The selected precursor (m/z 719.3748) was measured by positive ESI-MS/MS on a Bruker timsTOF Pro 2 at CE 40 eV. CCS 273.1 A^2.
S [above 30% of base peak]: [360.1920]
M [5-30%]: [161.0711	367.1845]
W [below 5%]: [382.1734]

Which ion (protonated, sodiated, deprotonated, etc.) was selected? [2M+H]+. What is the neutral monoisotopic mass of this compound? 359.1845. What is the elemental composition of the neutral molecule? C19H25N3O4. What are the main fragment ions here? 360.1920 C19H26N3O4+; 161.0711 C9H9N2O+. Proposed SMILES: O=C(OCC(=O)N1CCOC2CCCCC21)c1ccc(NC2CC2)nc1.
